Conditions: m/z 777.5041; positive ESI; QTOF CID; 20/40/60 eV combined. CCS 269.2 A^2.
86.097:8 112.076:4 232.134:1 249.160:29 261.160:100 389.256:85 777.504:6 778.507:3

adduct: [2M+H]+
neutral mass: 388.2474
formula: C21H32N4O3
fragments: 389.256 C21H33N4O3+, 261.160 C15H21N2O2+, 249.160 C14H21N2O2+, 112.076 C6H10NO+, 86.097 C5H12N+
smiles: COc1cc(CNC(=O)N2CCC(C)C2)ccc1CNC(=O)N1CCC(C)C1
